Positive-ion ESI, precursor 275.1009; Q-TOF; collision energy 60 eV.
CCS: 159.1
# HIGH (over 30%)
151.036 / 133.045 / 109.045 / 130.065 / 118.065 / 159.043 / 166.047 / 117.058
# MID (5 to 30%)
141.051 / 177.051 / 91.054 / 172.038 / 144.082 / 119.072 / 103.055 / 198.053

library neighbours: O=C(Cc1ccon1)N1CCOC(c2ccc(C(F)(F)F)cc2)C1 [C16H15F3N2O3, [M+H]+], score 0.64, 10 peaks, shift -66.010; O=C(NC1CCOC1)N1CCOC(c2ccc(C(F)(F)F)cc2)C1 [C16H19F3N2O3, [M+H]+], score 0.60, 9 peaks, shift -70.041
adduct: [M+H]+
candidate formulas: C12H13F3N2O2 (+2.6 ppm), C10H10N8O2 (+3.5 ppm), C9H20ClFN2O2S (+6.6 ppm), C7H20ClN4O3P (-9.2 ppm); 28 CHNOPSFCl formulas within 10 ppm
formula: C12H13F3N2O2
precursor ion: C12H14F3N2O2+
smiles: C1C(c2ccc(C(F)(F)F)cc2)OCCN1C(N)=O
name: 2-[4-(trifluoromethyl)phenyl]morpholine-4-carboxamide
